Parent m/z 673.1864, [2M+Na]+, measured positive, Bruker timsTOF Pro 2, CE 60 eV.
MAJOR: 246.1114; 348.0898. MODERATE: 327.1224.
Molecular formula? C15H19NO5S. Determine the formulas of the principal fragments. 246.1114 C14H16NO3+. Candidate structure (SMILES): CS(=O)(=O)CCCC(=O)N1CCc2c(cccc2C(=O)O)C1. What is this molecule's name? 2-(4-methanesulfonylbutanoyl)-1,2,3,4-tetrahydroisoquinoline-5-carboxylic acid.
